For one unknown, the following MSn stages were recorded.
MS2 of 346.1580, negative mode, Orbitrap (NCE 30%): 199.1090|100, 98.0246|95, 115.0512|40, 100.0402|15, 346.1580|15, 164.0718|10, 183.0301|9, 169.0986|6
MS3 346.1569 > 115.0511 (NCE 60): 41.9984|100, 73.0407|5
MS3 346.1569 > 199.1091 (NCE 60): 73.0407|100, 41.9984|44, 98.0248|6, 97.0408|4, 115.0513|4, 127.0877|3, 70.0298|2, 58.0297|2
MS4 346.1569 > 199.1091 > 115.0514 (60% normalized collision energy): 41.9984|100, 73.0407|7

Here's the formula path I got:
C18H21FN3O3- -(C14H14FNO)-> C4H7N2O2-
C18H21FN3O3- -(C9H6FN)-> C9H15N2O3- -(C5H8O)-> C4H7N2O2-
1. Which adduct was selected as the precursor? [M-H]-
2. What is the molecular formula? C18H22FN3O3
3. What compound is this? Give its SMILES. CC(=O)NC(Cc1c[nH]c2cc(F)ccc12)C(=O)N1CCC(CO)C1
